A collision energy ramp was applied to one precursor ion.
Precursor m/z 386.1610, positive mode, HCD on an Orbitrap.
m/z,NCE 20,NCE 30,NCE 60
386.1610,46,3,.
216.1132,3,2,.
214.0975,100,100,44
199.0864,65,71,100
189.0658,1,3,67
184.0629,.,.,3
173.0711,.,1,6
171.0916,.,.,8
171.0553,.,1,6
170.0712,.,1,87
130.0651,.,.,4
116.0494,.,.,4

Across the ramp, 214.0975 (C12H12N3O+) is the base peak at the low end and 199.0864 (C12H11N2O+) at the high end.
ADDUCT	[M+H]+
FORMULA	C22H19N5O2
SMILES	O=C(NCCn1nc(-c2ccccc2)ccc1=O)c1cc(-c2ccccc2)n[nH]1
